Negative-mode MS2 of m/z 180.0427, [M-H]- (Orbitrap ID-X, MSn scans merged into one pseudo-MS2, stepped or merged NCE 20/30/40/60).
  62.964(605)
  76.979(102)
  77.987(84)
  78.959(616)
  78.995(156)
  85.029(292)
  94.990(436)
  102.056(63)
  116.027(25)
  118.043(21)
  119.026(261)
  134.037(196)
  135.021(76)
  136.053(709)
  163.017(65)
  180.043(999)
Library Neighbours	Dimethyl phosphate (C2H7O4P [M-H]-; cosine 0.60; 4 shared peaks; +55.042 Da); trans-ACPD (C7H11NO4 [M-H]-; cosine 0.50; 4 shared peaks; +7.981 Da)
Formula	C5H12NO4P
Class	Amino acids, peptides, and analogues
Np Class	Amino acids and Peptides; Small peptides
Groups	carboxylic acid; primary amine
Name	Phosphinothricin
Smiles	CP(=O)(O)CCC(N)C(=O)O
Main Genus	Streptomyces
